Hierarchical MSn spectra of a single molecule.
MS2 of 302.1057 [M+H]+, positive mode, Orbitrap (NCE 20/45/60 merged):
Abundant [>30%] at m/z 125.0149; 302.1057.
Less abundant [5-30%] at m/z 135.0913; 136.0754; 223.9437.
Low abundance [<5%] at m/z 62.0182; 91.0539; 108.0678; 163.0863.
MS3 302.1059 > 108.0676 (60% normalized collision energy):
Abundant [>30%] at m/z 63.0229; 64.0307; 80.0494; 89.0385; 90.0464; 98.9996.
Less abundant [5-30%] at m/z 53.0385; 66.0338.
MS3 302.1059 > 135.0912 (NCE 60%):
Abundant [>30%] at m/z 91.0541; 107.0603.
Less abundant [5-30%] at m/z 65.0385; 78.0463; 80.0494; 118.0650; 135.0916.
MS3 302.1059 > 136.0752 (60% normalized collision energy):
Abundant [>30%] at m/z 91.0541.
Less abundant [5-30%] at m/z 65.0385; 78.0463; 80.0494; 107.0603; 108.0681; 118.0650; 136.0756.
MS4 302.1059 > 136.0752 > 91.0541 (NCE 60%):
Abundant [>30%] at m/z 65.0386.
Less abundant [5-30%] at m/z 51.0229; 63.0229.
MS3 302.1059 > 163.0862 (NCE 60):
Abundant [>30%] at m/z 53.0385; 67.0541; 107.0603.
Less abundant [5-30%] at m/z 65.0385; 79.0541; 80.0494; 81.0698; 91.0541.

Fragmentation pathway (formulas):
C16H17ClN3O+ -(C10H9ClNO)-> C6H8N2+
C16H17ClN3O+ -(C8H6ClNO)-> C8H11N2+
C16H17ClN3O+ -(C8H7ClN2)-> C8H10NO+ -(CH3NO)-> C7H7+
C16H17ClN3O+ -(C7H6ClN)-> C9H11N2O+
{"formula": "C16H16ClN3O", "smiles": "O=C(NCc1ccccc1Cl)c1cc2c(nn1)CCCC2"}
